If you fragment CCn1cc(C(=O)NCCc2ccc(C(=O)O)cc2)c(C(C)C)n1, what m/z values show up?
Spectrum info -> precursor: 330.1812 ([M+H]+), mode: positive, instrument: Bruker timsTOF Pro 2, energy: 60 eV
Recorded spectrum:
68.014 12 C3H2NO+
69.045 26
77.039 66 C6H5+
79.055 39 C6H7+
95.025 37
97.077 34 C5H9N2+
103.055 100 C8H7+
105.071 49 C8H9+
123.057 16 C6H7N2O+
123.092 15 C7H11N2+
131.050 40 C9H7O+
137.072 23 C7H9N2O+
CCS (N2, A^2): 179.4
